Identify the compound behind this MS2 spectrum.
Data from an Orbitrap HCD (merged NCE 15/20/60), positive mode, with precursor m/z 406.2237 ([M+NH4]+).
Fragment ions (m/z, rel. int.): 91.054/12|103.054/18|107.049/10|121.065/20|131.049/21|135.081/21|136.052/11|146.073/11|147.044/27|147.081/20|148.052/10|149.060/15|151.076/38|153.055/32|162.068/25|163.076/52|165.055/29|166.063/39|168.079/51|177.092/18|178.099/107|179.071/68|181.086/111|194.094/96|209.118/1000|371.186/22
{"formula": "C22H28O6", "smiles": "COc1cc(C=CCO)ccc1OC(C)Cc1cc(OC)c(OC)c(OC)c1"}
